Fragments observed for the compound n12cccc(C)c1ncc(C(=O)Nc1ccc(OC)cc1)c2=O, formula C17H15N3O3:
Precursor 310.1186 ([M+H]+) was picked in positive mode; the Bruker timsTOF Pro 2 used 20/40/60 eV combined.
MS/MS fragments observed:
Major (> 30 %):
92.050,187.052
Moderate (5–30 %):
119.061,310.120
Minor (≤ 5 %):
249.091,292.109
